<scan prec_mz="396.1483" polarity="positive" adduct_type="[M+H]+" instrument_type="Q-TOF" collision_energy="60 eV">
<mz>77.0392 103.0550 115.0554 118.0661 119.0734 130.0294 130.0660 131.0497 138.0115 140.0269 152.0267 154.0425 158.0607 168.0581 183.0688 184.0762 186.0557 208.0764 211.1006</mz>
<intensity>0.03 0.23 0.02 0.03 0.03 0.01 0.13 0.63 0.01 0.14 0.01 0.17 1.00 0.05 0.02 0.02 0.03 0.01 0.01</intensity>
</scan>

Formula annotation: C22H22ClN3O2
Structure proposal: O=C(Cc1cc2ccccc2c(=O)[nH]1)N1CCCN(c2ccccc2Cl)CC1
Compound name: 3-{2-[4-(2-chlorophenyl)-1,4-diazepan-1-yl]-2-oxoethyl}-1,2-dihydroisoquinolin-1-one
